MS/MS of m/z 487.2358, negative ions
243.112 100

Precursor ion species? [2M-H]-. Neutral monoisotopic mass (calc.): 244.1212. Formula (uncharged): C14H16N2O2. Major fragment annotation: 243.112 C14H15N2O2-. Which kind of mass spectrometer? Bruker timsTOF Pro 2. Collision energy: 20 eV. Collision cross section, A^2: 232.9.
